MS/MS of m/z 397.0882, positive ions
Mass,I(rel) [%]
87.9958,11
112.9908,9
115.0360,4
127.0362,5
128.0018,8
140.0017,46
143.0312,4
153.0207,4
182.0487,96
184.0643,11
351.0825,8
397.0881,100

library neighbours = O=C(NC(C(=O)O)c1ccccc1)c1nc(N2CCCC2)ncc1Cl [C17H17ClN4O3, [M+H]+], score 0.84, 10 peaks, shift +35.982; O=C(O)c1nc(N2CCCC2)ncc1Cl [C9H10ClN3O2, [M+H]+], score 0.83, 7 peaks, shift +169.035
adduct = [M+H]+
candidate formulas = C17H15ClF2N4O3 (+2.1 ppm), C16H16F4O7 (-5.8 ppm), C12H12N8O8 (+7.9 ppm), C22H13N4O2P (+8.4 ppm); 219 CHNOPSFCl formulas within 10 ppm
formula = C17H15ClF2N4O3
fragments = 351.0825 C16H14ClF2N4O+, 143.0312 C7H5F2O+, 127.0362 C7H5F2+
smiles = O=C(NC(C(=O)O)c1cc(F)ccc1F)c1nc(N2CCCC2)ncc1Cl
instrument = Bruker timsTOF Pro 2
collision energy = 20/40/60 eV combined
ccs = 192.9
